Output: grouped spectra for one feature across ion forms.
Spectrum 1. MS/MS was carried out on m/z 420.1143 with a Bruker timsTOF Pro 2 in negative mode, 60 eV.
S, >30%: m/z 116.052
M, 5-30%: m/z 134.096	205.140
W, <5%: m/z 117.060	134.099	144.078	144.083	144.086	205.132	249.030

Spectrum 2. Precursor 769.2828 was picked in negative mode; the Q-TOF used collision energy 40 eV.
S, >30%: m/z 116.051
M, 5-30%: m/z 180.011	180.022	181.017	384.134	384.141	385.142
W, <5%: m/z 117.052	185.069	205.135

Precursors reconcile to 385.1449 from 420.1143 as [M+Cl]-, 385.1450 from 769.2828 as [2M-H]-.
FORMULA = C20H23N3O3S
FRAGMENTS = from the [2M-H]- precursor, 180.011 C8H6NO2S-, 116.051 C8H6N-
SMILES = Cc1cc(C)c(NC(=O)CN(C)S(=O)(=O)Cc2ccc(C#N)cc2)c(C)c1
